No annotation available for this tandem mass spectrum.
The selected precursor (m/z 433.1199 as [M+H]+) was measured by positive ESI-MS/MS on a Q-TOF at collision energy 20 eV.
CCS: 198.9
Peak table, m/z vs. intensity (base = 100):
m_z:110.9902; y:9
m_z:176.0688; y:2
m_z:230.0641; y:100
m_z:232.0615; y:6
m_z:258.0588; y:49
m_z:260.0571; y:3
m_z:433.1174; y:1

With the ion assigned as [M+H]+, the free molecule has mass 433.1199 - 1.0073 = 432.1126.
formula_candidates=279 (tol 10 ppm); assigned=C22H19F3N2O2S; error=+1.6 ppm; rdbe=13
What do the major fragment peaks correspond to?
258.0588 C14H12NO2S+, loss of C8H8F3N
110.9902 C5H3OS+, loss of C17H17F3N2O
Assign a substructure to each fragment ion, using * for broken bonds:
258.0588 *C(=O)C(Cc1ccccc1)NC(=O)c1cccs1
110.9902 *C(=O)c1cccs1
Everything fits O=C(NC(Cc1ccccc1)C(=O)NCc1cccc(C(F)(F)F)c1)c1cccs1, a C22H19F3N2O2S molecule.
Configuration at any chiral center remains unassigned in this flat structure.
